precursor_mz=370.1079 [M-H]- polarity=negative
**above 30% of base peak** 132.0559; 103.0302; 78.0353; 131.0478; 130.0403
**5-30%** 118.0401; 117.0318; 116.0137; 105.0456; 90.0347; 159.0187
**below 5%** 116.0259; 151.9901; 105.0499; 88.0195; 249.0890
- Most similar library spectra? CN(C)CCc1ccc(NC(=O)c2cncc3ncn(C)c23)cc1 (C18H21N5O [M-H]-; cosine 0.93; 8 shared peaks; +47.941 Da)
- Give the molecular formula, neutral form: C18H18ClN5O2
- What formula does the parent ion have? C18H17ClN5O2-
- Fragmentation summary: 132.0559 C7H6N3-, 130.0403 C7H4N3-, 103.0302 C6H3N2-
- Write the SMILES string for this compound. CCCNC(=O)c1ccc(NC(=O)c2cncc3ncn(C)c23)cc1Cl
- Instrument: Bruker timsTOF Pro 2
- CE: 60 eV
- CCS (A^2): 194.5
